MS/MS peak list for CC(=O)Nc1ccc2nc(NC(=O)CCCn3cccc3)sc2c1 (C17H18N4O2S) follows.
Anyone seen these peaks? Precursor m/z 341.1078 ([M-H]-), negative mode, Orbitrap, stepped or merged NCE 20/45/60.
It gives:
strong (>30%): 206.038 341.107 179.027
medium (5-30%): 66.034 164.004
weak (<5%): 274.064
